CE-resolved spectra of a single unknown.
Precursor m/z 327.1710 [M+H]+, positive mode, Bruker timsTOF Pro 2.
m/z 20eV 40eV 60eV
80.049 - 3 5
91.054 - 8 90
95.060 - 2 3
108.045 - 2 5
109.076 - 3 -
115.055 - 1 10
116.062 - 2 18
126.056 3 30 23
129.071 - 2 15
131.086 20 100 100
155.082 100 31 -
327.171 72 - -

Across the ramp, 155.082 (C7H11N2O2+) is the base peak at the low end and 131.086 (C10H11+) at the high end.
Dominant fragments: 155.082 C7H11N2O2+; 131.086 C10H11+; 129.071 C10H9+; 126.056 C6H8NO2+; 116.062 C9H8+; 115.055 C9H7+; 91.054 C7H7+. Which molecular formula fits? C19H22N2O3. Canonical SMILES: O=C(CC1CCCc2ccccc21)N1CC(c2cc(CO)on2)C1.
